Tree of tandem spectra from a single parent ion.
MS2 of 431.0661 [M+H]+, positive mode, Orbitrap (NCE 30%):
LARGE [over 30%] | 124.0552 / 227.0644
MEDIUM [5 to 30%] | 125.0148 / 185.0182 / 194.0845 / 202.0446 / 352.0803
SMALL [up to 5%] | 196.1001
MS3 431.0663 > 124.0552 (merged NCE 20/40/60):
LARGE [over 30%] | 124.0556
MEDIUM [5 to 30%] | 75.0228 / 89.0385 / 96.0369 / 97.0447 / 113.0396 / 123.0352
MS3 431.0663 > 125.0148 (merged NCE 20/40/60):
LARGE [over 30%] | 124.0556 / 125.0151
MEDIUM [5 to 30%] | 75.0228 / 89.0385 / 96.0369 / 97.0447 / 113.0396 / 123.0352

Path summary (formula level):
C18H21ClFN2O3S2+ -(C11H14ClNO3S2)-> C7H7FN+
Q: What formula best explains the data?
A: C18H20ClFN2O3S2
Q: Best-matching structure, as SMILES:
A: CS(=O)(=O)N(CC(=O)NCCSCc1cccc(Cl)c1)c1ccc(F)cc1
